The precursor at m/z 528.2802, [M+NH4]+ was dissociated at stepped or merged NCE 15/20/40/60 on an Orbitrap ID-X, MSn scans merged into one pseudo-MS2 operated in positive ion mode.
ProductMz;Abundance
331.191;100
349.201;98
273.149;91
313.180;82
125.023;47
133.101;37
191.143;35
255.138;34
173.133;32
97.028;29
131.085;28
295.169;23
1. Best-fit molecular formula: C26H38O10
2. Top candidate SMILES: C=C1CCC2C(C)(CO)C(OC3OC(CO)C(O)C(O)C3O)CCC2(C)C1C(=O)CC1=CCOC1=O
